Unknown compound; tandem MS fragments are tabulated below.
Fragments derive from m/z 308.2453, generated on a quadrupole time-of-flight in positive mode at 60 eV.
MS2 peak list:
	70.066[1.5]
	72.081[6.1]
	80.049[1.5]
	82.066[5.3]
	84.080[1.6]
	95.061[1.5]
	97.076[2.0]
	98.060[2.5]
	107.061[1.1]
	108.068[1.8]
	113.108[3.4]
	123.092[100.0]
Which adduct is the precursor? [M+H]+
What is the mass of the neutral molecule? 307.2372
Precursor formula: C16H30N5O+
Can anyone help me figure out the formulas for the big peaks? 123.092 C7H11N2+; 113.108 C6H13N2+; 82.066 C5H8N+; 72.081 C4H10N+
Interpret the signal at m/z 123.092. C7H11N2+
Mass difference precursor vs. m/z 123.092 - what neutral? C9H19N3O
Elemental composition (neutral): C16H29N5O
Calc. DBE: 5
Functional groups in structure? amide; tertiary amine; piperazine; pyrazole
Give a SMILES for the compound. Cc1n[nH]c(C)c1C(C)C(=O)N1CCN(CCN(C)C)CC1
